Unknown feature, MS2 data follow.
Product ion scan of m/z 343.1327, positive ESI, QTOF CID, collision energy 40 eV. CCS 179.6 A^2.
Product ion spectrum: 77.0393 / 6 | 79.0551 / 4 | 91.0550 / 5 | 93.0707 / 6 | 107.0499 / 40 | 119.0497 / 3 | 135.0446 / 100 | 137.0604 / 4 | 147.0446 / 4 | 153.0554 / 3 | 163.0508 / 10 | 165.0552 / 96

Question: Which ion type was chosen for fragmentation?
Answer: [M+H]+
Question: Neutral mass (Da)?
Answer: 342.1249
Question: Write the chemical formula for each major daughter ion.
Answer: 165.0552 C9H9O3+; 135.0446 C8H7O2+; 107.0499 C7H7O+; 93.0707 C7H9+; 77.0393 C6H5+
Question: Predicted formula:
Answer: C15H22N2O5S
Question: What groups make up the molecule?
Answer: carboxylic acid, methoxy, tertiary amine, sulfonamide, benzene ring, pyrrolidine
Question: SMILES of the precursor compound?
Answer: C1CN(Cc2cc(C(=O)O)ccc2OC)CC1S(=O)(=O)NCC
